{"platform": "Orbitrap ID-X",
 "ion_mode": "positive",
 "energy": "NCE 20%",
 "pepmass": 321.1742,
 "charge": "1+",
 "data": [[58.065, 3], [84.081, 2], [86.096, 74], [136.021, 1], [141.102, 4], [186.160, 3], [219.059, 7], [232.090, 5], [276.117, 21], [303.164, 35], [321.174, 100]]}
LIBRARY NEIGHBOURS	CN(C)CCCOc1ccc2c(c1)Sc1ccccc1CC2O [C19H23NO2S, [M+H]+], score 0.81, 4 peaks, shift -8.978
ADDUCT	[M+H]+
CANDIDATE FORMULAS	C16H24N4OS (-0.5 ppm), C14H26FN2O3P (+1.3 ppm), C17H30Cl2O (-1.4 ppm), C11H24F4N4S (+3.6 ppm), C9H21FN10S (+4.3 ppm); 14 CHNOPSFCl formulas within 5 ppm
FORMULA	C16H24N4OS
FRAGMENTS	303.164 C16H23N4S+; 276.117 C14H18N3OS+; 86.096 C5H12N+
NEUTRAL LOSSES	H2O (water) to 303.164; C2H7N (dimethylamine or ethylamine) to 276.117
DIAGNOSTIC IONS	58.065 = dimethyliminium
SMILES	C(CNCCCNC(=O)c1nc2ccccc2s1)CN(C)C
